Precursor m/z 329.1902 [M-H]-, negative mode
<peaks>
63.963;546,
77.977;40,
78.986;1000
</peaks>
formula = C16H30N2O3S
fragments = 78.986 CH3O2S-, 77.977 CH2O2S-, 63.963 O2S-
smiles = O=C(CS(=O)(=O)C1CCCC1)NCCNC1CCCCCC1
instrument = Bruker timsTOF Pro 2
collision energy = 60 eV
ccs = 184.6
